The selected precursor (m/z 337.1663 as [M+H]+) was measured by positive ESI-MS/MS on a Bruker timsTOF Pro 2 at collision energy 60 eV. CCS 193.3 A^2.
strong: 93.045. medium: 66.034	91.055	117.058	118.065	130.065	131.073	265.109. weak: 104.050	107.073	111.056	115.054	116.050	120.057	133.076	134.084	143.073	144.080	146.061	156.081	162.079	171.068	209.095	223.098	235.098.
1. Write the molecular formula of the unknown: C19H20N4O2
2. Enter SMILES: Nc1ccnc(C(=O)Nc2ccc3c(c2)CCC(=O)N3CC2CC2)c1
